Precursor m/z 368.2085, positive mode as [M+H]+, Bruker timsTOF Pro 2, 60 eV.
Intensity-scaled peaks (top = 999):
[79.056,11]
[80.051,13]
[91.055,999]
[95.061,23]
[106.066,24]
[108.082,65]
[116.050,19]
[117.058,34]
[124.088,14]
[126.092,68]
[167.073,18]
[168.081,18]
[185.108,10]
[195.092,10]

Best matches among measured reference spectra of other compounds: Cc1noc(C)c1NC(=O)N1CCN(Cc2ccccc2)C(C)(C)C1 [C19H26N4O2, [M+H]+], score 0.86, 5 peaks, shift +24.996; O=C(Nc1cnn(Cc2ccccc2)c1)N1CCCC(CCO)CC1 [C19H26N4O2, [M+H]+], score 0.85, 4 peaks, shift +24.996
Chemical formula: C20H25N5O2
Report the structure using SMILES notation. COC1(c2nc(Cc3ccccc3)no2)CCN(CCn2cccn2)CC1
Assigned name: 4-(3-benzyl-1,2,4-oxadiazol-5-yl)-4-methoxy-1-[2-(1H-pyrazol-1-yl)ethyl]piperidine
